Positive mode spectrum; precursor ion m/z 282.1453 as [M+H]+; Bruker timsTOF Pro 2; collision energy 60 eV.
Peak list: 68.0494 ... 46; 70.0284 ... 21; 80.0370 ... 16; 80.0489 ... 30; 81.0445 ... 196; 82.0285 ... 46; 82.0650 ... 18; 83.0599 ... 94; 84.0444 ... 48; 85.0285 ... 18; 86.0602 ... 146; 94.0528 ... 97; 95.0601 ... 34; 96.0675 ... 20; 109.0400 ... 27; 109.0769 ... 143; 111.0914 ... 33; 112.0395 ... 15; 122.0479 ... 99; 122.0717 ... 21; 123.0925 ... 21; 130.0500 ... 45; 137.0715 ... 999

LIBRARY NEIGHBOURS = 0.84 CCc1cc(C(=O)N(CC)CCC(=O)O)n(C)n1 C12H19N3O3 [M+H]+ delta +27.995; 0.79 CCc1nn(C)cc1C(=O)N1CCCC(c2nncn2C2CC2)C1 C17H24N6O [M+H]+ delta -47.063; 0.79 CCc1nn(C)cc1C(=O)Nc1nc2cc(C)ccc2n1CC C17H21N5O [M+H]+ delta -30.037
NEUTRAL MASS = 281.1376
CANDIDATE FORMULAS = C13H19N3O4 (+1.7 ppm), C16H18F3N (-4.0 ppm), C13H22ClF2NO (+7.9 ppm), C13H19F4NO (-8.0 ppm); 16 CHNOPSFCl formulas within 10 ppm
FORMULA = C13H19N3O4
SMILES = OC(=O)CC1COCCN1C(=O)c1cc(CC)nn1C
